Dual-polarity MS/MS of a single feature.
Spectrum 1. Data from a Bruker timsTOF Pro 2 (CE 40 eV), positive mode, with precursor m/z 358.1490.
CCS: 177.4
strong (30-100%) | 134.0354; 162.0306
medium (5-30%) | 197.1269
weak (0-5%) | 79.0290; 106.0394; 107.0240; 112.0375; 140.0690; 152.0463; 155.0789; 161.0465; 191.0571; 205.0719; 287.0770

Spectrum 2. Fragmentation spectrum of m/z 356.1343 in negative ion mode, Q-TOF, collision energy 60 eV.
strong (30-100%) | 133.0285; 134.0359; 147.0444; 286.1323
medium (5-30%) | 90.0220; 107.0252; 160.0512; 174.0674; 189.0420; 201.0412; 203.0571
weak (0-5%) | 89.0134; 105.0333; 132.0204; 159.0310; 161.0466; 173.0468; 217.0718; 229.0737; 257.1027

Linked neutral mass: 357.1417 from 358.1490 as [M+H]+, 357.1416 from 356.1343 as [M-H]-
1. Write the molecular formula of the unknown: C15H18F3N5O2
2. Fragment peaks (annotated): from the [M+H]+ precursor, 205.0719 C9H9N4O2+; 197.1269 C8H16F3N2+; 162.0306 C7H4N3O2+; 134.0354 C6H4N3O+
3. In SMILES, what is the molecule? CC1CN(CC(F)(F)F)CCN(C(=O)c2ccc3[nH]c(=O)[nH]c3n2)C1
